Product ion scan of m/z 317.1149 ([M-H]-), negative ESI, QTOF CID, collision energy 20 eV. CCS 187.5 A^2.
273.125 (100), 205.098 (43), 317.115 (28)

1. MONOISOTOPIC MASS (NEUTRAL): 318.1216
2. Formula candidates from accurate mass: C17H22N2S2 (-0.8 ppm), C9H15F5N6O (-1.8 ppm), C16H18N2O5 (+1.9 ppm), C12H22F3O4P (+4.4 ppm); 55 CHNOPSFCl formulas within 10 ppm
3. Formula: C16H18N2O5
4. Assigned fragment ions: 273.125 C15H17N2O3-; 205.098 C11H13N2O2-
5. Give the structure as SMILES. O=C(Nc1ccc(NC(=O)C2(C(=O)O)CC2)cc1)C1CCCO1
